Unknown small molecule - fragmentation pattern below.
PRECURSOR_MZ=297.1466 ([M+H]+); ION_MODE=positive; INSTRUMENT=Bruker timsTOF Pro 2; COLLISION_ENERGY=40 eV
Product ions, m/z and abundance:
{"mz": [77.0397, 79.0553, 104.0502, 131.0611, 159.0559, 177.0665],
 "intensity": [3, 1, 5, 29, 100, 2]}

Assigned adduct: [M+H]+. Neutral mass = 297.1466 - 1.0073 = 296.1393 Da.
Only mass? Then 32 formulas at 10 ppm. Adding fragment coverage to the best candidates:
C12H17FN6O2 -1.3 ppm, 100%
C15H16N6O +2.6 ppm, 100%
C13H21N4O2P -3.0 ppm, 100%
Parsimony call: C15H16N6O (+2.6 ppm, RDBE 11) beats C12H17FN6O2, which covers the fragments equally but needs more heteroatom kinds.
Working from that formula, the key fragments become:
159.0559 C9H7N2O+, loss of C6H10N4
131.0611 C8H7N2+, loss of C7H10N4O
This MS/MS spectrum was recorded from Cc1ccn2cc(C(=O)N3CCn4c(C)nnc4C3)nc2c1, which has the formula C15H16N6O.
